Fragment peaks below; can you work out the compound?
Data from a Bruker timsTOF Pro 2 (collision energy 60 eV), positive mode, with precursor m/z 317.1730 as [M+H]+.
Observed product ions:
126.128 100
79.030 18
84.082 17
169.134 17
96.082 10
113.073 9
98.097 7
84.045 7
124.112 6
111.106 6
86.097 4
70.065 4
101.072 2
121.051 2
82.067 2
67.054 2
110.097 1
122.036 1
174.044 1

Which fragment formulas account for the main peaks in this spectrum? 169.134 C9H17N2O+; 126.128 C8H16N+; 96.082 C6H10N+; 84.082 C5H10N+; 79.030 C4H3N2+. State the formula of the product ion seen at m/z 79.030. C4H3N2+. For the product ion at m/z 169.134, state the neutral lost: C6H4N4O. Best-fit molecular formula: C15H20N6O2. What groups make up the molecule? amide, tertiary amine, piperidine. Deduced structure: C1CCCN(CC(C)NC(=O)c2nc(-c3cnccn3)no2)C1.
